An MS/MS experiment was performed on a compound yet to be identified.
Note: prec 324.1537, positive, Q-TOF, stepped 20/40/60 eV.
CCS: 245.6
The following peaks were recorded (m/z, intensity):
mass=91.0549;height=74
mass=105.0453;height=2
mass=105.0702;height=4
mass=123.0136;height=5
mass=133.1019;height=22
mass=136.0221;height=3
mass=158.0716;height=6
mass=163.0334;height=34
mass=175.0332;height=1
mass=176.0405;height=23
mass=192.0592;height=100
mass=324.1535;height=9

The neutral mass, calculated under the [M+H]+ assumption, is 324.1537 - 1.0073 = 323.1464 Da.
10 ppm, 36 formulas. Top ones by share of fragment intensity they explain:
C16H22FN3OS -1.0 ppm, 100%
C13H20F3N3O3 +2.3 ppm, 96%
C19H21N3S +2.5 ppm, 100%
C11H17N9O3 +3.1 ppm, 97%
C16H25N3S2 -7.9 ppm, 100%
Candidates C19H21N3S and C16H25N3S2 explain the spectrum equally; C19H21N3S is correct (+2.5 ppm, RDBE 11).
Fragments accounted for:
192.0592 C9H10N3S+, loss of C10H12
176.0405 C9H8N2S+, loss of C10H14N
163.0334 C8H7N2S+, loss of C11H15N
133.1019 C10H13+, loss of C9H9N3S
105.0702 C8H9+, loss of C11H13N3S
Rough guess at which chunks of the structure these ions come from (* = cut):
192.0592 *NCc1cnc(-c2cccnc2)s1
176.0405 *Cc1cnc(-c2cccnc2)s1
163.0334 *c1cnc(-c2cccnc2)s1
133.1019 *C(C)(CC)c1ccccc1
Output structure CCC(C)(NCc1cnc(-c2cccnc2)s1)c1ccccc1, formula C19H21N3S.
